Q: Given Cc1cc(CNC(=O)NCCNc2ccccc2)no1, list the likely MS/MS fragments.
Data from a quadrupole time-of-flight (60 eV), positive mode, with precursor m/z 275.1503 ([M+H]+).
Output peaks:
ProductMz	INTENSITY
120.0817	1.00
118.0659	0.80
77.0394	0.72
91.0549	0.38
103.0546	0.38
93.0578	0.34
99.0558	0.26
96.0449	0.19
92.0500	0.16
117.0577	0.08
93.0706	0.07
84.0454	0.07
79.0548	0.06
78.0472	0.03
83.0483	0.03
113.0719	0.02
78.0348	0.02
CCS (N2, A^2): 164.1
